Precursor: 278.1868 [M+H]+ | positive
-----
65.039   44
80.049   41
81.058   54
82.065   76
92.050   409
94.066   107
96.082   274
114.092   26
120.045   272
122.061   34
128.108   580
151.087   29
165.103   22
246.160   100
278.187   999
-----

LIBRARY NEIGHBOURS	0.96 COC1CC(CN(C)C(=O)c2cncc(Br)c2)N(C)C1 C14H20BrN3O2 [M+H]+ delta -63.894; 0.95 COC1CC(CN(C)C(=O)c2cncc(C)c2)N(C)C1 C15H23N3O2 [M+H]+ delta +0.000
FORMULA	C15H23N3O2
FRAGMENTS	246.160 C14H20N3O+, 128.108 C7H14NO+, 120.045 C7H6NO+, 96.082 C6H10N+, 94.066 C6H8N+, 92.050 C6H6N+, 82.065 C5H8N+, 81.058 C5H7N+
SMILES	COC1CC(CN(C)C(=O)c2cccnc2C)N(C)C1
INSTRUMENT	Bruker timsTOF Pro 2
COLLISION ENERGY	20/40/60 eV combined
CCS	162.7
